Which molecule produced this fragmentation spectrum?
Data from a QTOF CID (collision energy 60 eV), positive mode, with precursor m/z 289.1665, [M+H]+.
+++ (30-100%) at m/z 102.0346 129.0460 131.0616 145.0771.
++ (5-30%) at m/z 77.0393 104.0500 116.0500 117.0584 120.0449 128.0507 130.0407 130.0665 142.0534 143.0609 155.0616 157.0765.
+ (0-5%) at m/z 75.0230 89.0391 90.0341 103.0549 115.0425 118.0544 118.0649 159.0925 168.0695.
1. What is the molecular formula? C15H20N4O2
2. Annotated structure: CN(CC(N)=O)CC1CN(c2ccc(C#N)cc2)CCO1
3. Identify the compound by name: 2-({[4-(4-cyanophenyl)morpholin-2-yl]methyl}(methyl)amino)acetamide
